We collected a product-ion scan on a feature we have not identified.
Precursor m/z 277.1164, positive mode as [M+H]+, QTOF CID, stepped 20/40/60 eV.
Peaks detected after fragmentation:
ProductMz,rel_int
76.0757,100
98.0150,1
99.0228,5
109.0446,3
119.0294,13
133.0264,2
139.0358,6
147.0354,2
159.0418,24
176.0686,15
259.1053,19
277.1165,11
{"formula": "C12H15F3N2O2", "smiles": "O=C(NCCCO)NCCc1cc(F)c(F)c(F)c1"}
